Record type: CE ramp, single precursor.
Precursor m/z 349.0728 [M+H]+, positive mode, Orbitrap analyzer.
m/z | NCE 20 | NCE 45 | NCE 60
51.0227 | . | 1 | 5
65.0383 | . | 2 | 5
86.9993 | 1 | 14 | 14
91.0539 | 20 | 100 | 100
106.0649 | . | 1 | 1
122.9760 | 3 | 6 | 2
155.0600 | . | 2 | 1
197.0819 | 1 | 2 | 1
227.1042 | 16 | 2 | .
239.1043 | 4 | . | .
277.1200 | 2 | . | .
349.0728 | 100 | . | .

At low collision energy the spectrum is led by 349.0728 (C15H15Cl2N6+); at high energy, 91.0539 (C7H7+) takes over.
fragments	227.1042 C11H11N6+; 91.0539 C7H7+; 86.9993 C4H4Cl+
formula	C15H14Cl2N6
smiles	ClC1(Cl)CC1CNc1ncnc2c1nnn2Cc1ccccc1
